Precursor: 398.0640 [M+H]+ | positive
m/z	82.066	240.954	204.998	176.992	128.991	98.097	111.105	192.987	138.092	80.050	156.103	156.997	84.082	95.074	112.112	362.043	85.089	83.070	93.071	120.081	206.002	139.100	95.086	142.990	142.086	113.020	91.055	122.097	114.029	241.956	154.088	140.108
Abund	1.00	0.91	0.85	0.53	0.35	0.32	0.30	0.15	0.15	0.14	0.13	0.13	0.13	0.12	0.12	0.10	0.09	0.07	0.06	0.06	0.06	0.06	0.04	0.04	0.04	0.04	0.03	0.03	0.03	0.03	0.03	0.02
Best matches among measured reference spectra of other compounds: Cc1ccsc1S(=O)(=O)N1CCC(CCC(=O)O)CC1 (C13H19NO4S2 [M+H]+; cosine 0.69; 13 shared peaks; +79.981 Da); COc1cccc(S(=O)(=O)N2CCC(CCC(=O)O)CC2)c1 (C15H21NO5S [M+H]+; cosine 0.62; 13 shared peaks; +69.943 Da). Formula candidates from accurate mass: C15H18ClF2NO5S (+1.2 ppm), C11H26Cl2N3O2PS2 (-3.5 ppm), C19H18ClF2NS2 (+7.6 ppm), C13H18ClFN3O6P (-9.7 ppm), C21H16FNO2S2 (-9.9 ppm); 194 CHNOPSFCl formulas within 10 ppm. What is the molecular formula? C15H18ClF2NO5S. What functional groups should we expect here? carboxylic acid; sulfonamide; benzene ring; piperidine; aryl chloride. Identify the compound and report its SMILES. O=C(O)CCC1CCN(S(=O)(=O)c2ccc(OC(F)F)c(Cl)c2)CC1. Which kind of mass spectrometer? Bruker timsTOF Pro 2. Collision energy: 40 eV. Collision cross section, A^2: 181.8.
